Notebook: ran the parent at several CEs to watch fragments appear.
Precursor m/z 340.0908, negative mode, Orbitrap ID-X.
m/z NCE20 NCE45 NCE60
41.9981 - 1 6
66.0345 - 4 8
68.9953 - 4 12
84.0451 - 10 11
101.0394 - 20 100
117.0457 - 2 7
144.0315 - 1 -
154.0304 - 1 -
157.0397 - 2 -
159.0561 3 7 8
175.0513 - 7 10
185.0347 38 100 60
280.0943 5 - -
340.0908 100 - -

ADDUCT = [M-H]-
FORMULA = C15H14F3N3O3
SMILES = O=C(Cc1n[nH]c(=O)c2ccccc12)N1CCOC(C(F)(F)F)C1
